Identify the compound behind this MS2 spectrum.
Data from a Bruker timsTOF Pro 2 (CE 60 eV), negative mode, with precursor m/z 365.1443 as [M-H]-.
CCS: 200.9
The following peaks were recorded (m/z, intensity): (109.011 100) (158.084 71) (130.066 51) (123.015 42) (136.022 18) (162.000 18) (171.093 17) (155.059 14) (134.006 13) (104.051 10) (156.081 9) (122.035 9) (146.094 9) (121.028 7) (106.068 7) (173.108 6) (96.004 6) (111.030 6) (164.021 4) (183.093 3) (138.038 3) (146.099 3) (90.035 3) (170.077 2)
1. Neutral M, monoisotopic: 366.1514
2. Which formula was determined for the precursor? C20H21N4OS-
3. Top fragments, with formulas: 171.093 C11H11N2-, 162.000 C8H4NOS-, 156.081 C11H10N-, 136.022 C7H6NS-, 134.006 C7H4NS-, 123.015 C6H5NS-, 122.035 C5H4N3O-, 109.011 C6H5S-
4. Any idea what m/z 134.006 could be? C7H4NS-
5. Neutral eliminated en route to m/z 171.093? C9H10N2OS
6. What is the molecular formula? C20H22N4OS
7. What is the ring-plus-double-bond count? 12
8. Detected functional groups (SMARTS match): urea, benzene ring, thiophene, pyrazole
9. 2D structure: Cc1ccc(C)c(-n2ncc(NC(=O)N3CCc4sccc4C3)c2C)c1
